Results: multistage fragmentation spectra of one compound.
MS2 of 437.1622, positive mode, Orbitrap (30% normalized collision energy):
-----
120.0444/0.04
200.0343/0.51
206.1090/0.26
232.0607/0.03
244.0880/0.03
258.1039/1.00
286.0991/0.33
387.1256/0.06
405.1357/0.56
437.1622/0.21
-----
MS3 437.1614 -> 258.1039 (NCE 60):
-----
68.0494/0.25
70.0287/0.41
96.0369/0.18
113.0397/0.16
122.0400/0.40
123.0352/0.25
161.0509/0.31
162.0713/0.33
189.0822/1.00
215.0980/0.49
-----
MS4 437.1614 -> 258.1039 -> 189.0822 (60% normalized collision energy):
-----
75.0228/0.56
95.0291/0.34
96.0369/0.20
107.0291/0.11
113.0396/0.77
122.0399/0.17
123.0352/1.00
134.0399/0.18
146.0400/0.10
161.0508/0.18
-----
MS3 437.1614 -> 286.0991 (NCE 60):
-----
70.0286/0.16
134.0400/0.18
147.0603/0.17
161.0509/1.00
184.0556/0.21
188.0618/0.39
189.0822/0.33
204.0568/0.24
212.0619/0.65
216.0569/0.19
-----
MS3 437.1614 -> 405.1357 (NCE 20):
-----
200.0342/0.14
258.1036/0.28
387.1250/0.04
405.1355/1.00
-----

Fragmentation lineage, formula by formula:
C23H22FN4O4+ -(C9H9NO3)-> C14H13FN3O+ -(C3H3NO)-> C11H10FN2+
C23H22FN4O4+ -(C8H9NO2)-> C15H13FN3O2+
C23H22FN4O4+ -(CH4O)-> C22H18FN4O3+
Question: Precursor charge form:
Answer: [M+H]+
Question: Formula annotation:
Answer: C23H21FN4O4
Question: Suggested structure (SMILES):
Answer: CCc1c(-c2ccc(F)cc2)nn2c1NC(=O)C2CC(=O)Nc1ccccc1C(=O)OC
